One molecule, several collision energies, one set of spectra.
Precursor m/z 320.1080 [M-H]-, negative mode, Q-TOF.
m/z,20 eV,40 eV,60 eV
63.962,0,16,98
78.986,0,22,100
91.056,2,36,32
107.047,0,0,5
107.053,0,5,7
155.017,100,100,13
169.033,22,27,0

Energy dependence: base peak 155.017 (C7H7O2S-) at low CE -> 78.986 (CH3O2S-) at high CE.
Q: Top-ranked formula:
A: C15H19N3O3S
Q: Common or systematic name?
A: 1-methyl-N-[1-(4-methylbenzenesulfonyl)propan-2-yl]-1H-pyrazole-5-carboxamide
Q: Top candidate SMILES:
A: Cc1ccc(S(=O)(=O)CC(C)NC(=O)c2ccnn2C)cc1
